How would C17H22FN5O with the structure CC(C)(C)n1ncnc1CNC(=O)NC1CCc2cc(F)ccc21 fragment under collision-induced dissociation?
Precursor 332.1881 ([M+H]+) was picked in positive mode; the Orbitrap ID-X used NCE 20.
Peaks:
intense, over 30%:
99.0665 [C3H7N4+], 135.0605 [C9H8F+], 142.0724 [C4H8N5O+], 155.1292 [C7H15N4+]
moderate, 5 to 30%:
125.0458 [C4H5N4O+], 181.1087 [C8H13N4O+], 198.1351 [C8H16N5O+], 276.1263 [C13H15FN5O+]
